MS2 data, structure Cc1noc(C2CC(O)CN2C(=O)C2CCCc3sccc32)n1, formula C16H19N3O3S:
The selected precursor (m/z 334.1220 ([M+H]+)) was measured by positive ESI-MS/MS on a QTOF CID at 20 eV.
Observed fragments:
S above 30% of base peak: 137.043 [C8H9S+]; 170.093 [C7H12N3O2+]; 334.123 [C16H20N3O3S+]
M 5-30%: 86.061 [C4H8NO+]
CCS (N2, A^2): 175.1
